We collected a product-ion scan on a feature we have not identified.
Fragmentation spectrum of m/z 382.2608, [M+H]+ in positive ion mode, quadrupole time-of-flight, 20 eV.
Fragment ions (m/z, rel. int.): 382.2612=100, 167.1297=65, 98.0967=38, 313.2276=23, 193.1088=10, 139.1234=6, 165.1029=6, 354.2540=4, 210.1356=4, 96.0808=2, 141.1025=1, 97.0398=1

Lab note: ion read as [M+H]+, so M = 382.2608 - 1.0073 = 381.2535 Da.
10 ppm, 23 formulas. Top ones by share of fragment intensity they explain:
C19H32FN5O2 -1.3 ppm, 98%
C22H31N5O +1.7 ppm, 98%
C14H35N7O3S +3.4 ppm, 46%
C17H31F4N5 +5.2 ppm, 86%
C19H35N5OS -7.1 ppm, 83%
Candidate C22H31N5O preferred (+1.7 ppm, RDBE 10); candidates such as C19H32FN5O2 achieve the same coverage only with more heteroatom kinds.
MS2 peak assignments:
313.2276 C20H29N2O+, loss of C2H3N3
210.1356 C9H16N5O+, loss of C13H16
193.1088 C9H13N4O+, loss of C13H19N
167.1297 C8H15N4+, loss of C14H17NO
165.1029 C9H13N2O+, loss of C13H19N3
139.1234 C8H15N2+, loss of C14H17N3O
98.0967 C6H12N+, loss of C16H20N4O
Possible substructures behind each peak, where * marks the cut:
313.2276 *CC1CCN(C(=O)NCC2(Cc3ccccc3)CCCC2)CC1
210.1356 *NC(=O)N1CCC(Cn2ccnn2)CC1
193.1088 *C(=O)N1CCC(Cn2ccnn2)CC1
167.1297 *N1CCC(Cn2ccnn2)CC1
Assigned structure O=C(NCC1(Cc2ccccc2)CCCC1)N1CCC(Cn2ccnn2)CC1; molecular formula C22H31N5O.
Isomeric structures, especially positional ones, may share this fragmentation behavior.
